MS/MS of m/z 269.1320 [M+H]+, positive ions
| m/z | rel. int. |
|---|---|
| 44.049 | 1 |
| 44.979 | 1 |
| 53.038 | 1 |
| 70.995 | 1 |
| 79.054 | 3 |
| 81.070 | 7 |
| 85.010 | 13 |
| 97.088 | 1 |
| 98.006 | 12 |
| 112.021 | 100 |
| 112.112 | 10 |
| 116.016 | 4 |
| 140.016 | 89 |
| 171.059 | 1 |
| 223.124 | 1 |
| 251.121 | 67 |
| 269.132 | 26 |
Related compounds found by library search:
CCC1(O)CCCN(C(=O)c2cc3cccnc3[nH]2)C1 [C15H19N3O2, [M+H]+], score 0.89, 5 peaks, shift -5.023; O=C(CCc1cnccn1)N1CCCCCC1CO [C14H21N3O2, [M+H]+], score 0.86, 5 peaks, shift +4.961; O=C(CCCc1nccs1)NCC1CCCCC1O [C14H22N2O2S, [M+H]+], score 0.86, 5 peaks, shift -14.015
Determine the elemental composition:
C13H20N2O2S
Which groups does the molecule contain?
amide, alcohol, thiazole
Give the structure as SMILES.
CN(CC1(O)CCCC1)C(=O)CCc1cscn1
Which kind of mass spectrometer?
Orbitrap ID-X
Which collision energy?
stepped or merged NCE 15/20/30/60
